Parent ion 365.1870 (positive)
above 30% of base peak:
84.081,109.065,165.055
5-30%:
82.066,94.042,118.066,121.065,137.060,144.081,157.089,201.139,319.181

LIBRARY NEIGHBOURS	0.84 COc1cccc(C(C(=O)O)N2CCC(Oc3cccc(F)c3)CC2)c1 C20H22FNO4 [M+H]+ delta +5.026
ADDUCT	[M+H]+
CANDIDATE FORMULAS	C22H24N2O3 (+2.8 ppm), C18H30ClFO4 (-5.3 ppm), C22H27ClF2 (+7.7 ppm); 58 CHNOPSFCl formulas within 10 ppm
FORMULA	C22H24N2O3
PRECURSOR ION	C22H25N2O3+
FRAGMENTS	165.055 C9H9O3+; 157.089 C11H11N+; 144.081 C10H10N+; 137.060 C8H9O2+; 121.065 C8H9O+; 109.065 C7H9O+; 84.081 C5H10N+; 82.066 C5H8N+
SMILES	COc1cccc(C(C(=O)O)N2CCC(c3c[nH]c4ccccc34)CC2)c1
INSTRUMENT	Bruker timsTOF Pro 2
COLLISION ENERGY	40 eV
CCS	195.1
